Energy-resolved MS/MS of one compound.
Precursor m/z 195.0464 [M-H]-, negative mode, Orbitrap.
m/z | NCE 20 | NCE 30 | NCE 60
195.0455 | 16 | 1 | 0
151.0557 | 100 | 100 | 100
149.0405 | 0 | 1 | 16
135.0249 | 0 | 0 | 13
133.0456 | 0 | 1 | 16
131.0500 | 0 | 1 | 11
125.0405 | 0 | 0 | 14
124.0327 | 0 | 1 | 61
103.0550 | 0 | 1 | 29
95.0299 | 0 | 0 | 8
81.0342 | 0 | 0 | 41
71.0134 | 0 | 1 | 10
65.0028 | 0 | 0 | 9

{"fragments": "149.0405 C9H6FO-; 135.0249 C8H4FO-; 133.0456 C9H6F-; 131.0500 C9H7O-; 125.0405 C7H6FO-; 124.0327 C7H5FO-; 103.0550 C8H7-; 71.0134 C3H3O2-", "formula": "C10H9FO3", "smiles": "O=C(O)C1CCc2ccc(F)cc2O1"}
